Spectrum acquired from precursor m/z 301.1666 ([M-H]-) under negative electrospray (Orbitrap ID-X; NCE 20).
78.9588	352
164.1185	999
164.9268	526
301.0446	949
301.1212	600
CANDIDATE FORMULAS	C16H22N4O2 (-1.3 ppm), C11H23ClN8 (+1.5 ppm), C11H22F4N4O (+3.0 ppm), C9H22N10S (-3.6 ppm), C11H25F3N4S (-4.4 ppm); 10 CHNOPSFCl formulas within 5 ppm
FORMULA	C16H22N4O2
